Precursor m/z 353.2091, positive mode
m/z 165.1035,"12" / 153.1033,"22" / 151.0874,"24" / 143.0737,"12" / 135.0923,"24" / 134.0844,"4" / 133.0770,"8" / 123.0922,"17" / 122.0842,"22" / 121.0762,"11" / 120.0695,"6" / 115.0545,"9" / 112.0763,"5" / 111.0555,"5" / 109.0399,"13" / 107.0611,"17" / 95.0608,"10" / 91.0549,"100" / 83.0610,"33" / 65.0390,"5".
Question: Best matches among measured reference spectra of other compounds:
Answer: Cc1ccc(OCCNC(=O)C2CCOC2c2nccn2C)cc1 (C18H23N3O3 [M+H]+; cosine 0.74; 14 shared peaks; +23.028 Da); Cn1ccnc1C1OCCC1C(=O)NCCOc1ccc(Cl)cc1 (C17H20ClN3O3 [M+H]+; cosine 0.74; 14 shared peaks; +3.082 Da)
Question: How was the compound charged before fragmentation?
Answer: [M+H]+
Question: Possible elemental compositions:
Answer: C16H33O6P (+1.0 ppm), C19H24N6O (+1.9 ppm), C19H32N2S2 (+3.2 ppm), C13H29ClN6O3 (+8.1 ppm); 36 CHNOPSFCl formulas within 10 ppm
Question: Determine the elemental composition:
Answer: C19H24N6O
Question: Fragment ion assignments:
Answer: 153.1033 C8H13N2O+; 151.0874 C8H11N2O+; 135.0923 C8H11N2+; 91.0549 C7H7+; 83.0610 C4H7N2+
Question: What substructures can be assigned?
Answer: secondary amine, benzene ring, imidazole
Question: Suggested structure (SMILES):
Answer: c1nnn(Cc2ccccc2)c1CNCC1CCOC1c1nccn1C
Question: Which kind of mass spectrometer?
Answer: Bruker timsTOF Pro 2
Question: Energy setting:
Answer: 60 eV
Question: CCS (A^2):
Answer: 179.9
